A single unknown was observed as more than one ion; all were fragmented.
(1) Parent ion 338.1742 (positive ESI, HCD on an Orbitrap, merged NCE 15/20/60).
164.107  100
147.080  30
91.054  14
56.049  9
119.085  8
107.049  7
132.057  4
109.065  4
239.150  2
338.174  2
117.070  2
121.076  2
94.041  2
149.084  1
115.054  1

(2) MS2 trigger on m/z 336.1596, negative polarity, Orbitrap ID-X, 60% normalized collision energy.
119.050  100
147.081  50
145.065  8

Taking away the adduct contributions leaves 337.1669 from 338.1742 as [M+H]+; 337.1669 from 336.1596 as [M-H]-.
{"formula": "C21H23NO3", "fragments": "from the [M-H]- precursor, 147.081 C10H11O-; 145.065 C10H9O-; 119.050 C8H7O-", "smiles": "COc1cccc(C2(NC(=O)C3CCCc4c(O)cccc43)CC2)c1"}
